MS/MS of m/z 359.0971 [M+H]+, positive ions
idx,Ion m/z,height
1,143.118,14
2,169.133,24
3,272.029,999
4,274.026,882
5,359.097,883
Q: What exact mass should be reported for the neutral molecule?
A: 358.0892
Q: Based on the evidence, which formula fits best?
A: C15H23BrN2O3
Q: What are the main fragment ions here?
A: 272.029 C11H15BrNO2+
Q: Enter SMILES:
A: CC(C)NC(=O)CN(C)CC(O)COc1cccc(Br)c1
Q: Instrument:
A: Bruker timsTOF Pro 2
Q: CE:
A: 20 eV
Q: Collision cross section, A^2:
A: 181.1
